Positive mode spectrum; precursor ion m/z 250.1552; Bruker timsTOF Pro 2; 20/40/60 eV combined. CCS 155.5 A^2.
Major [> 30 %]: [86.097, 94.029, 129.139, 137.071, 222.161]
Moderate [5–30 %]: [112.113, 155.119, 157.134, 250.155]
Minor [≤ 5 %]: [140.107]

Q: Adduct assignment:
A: [M+H]+
Q: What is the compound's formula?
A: C13H19N3O2
Q: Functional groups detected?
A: amide; lactam; piperazine
Q: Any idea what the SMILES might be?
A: CCCC1(C)C(=O)NCCN1C(=O)c1ccc[nH]1
